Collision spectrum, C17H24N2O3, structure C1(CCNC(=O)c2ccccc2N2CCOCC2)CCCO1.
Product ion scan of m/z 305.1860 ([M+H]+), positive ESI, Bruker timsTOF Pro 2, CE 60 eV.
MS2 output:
**BIG PEAKS (>30%)** 77.0393 [C6H5+]; 91.0551; 105.0340 [C7H5O+]; 115.0551 [C9H7+]; 117.0603; 132.0815 [C9H10N+]; 143.0738 [C10H9N+]; 144.0820 [C10H10N+]
**MID-SIZE PEAKS (5-30%)** 89.0394 [C7H5+]; 103.0551 [C8H7+]; 104.0502 [C7H6N+]; 105.0705; 127.0551 [C10H7+]; 128.0515 [C9H6N+]; 130.0659 [C9H8N+]; 132.0461 [C8H6NO+]; 142.0668 [C10H8N+]; 146.0614 [C9H8NO+]; 154.0661 [C11H8N+]; 160.0766 [C10H10NO+]
Ion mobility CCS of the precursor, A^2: 173.3
